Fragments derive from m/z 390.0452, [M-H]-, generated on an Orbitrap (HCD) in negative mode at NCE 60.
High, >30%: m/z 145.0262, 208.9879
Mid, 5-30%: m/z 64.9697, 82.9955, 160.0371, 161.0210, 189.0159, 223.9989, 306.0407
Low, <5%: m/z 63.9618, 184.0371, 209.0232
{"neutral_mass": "391.0524", "candidate_formulas": "C16H16F3NO3S2 (+0.3 ppm), C12H13F4NO9 (-0.4 ppm), C18H12ClF2N3O3 (-2.7 ppm), C16H14ClN5O3S (+4.8 ppm); 96 CHNOPSFCl formulas within 5 ppm", "formula": "C16H16F3NO3S2", "precursor_ion": "C16H15F3NO3S2-", "groups": "alcohol; sulfonamide; benzene ring; thiophene; trifluoromethyl", "smiles": "O=S(=O)(NCC(O)(c1cccs1)C1CC1)c1cccc(C(F)(F)F)c1"}
